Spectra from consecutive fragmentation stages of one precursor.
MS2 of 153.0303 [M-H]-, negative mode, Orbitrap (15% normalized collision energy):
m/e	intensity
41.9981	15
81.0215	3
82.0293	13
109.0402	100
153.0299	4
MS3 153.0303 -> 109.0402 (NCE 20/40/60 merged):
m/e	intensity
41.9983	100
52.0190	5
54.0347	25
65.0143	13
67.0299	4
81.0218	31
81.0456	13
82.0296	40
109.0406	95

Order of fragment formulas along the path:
C6H5N2O3- -(CO2)-> C5H5N2O-
1. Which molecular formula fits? C6H6N2O3
2. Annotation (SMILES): O=C(O)Cn1cccnc1=O
